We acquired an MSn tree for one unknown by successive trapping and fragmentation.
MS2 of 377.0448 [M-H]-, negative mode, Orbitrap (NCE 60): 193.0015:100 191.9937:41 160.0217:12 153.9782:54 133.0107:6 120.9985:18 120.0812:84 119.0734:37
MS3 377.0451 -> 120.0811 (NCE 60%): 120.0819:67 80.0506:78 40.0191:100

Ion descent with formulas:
C17H17N2O2S3- -(C9H7NO2S3)-> C8H10N-
Which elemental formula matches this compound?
C17H18N2O2S3
Which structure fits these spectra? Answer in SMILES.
Cc1cc(C)cc(NS(=O)(=O)c2cc(-c3nc(C)cs3)sc2C)c1
Chemical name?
N-(3,5-dimethylphenyl)-2-methyl-5-(4-methyl-1,3-thiazol-2-yl)thiophene-3-sulfonamide
